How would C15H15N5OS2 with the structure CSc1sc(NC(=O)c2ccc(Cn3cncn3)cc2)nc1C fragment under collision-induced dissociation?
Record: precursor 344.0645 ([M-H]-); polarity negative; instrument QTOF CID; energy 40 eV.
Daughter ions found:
5 to 30%: m/z 260.008, 170.969 [C5H3N2OS2-], 68.025 [C2H2N3-]
over 30%: m/z 329.041 [C14H11N5OS2-], 226.073, 142.974 [C4H3N2S2-]
